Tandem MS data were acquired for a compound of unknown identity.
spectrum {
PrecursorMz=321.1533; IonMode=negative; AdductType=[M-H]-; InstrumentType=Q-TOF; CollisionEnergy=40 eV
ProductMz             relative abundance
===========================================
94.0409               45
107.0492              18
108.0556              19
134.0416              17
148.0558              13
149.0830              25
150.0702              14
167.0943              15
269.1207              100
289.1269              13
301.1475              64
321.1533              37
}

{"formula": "C16H20F2N4O", "smiles": "COC1CN(CCCc2c(F)cccc2F)CC1c1c[nH]nn1", "name": "4-[(3S,4S)-1-[3-(2,6-difluorophenyl)propyl]-4-methoxypyrrolidin-3-yl]-1H-1,2,3-triazole"}
